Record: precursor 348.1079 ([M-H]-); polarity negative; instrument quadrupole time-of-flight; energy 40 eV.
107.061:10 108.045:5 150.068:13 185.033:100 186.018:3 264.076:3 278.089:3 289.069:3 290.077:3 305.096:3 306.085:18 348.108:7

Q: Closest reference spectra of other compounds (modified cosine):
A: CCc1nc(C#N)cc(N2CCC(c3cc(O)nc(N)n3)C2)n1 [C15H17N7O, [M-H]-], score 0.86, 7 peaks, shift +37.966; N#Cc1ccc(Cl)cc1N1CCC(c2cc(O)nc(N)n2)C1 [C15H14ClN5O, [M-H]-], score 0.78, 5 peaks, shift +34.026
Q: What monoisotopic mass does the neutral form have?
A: 349.1150
Q: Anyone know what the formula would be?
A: C16H14F3N5O
Q: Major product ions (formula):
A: 306.085 C15H11F3N3O-; 185.033 C8H4F3N2-; 150.068 C7H8N3O-; 107.061 C6H7N2-
Q: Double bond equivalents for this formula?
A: 11
Q: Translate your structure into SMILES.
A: n1c(O)cc(C2CCN(c3cc(C#N)ccc3C(F)(F)F)C2)nc1N
